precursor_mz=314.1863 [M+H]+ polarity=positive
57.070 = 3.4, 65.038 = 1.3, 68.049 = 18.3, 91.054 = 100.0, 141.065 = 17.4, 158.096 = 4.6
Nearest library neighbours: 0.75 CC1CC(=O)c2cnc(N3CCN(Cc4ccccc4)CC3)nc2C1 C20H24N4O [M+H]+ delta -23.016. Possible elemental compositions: C18H23N3O2 (0.0 ppm), C8H21F2N9O2 (+1.3 ppm), C11H23N9S (-2.2 ppm), C13H26F3N3S (-3.0 ppm); 13 CHNOPSFCl formulas within 5 ppm. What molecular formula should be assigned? C18H23N3O2. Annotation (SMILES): CC(C)(C)OC(=O)N1CC2CC1C(C#N)N2Cc1ccccc1. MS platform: Orbitrap ID-X. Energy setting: NCE 60%.
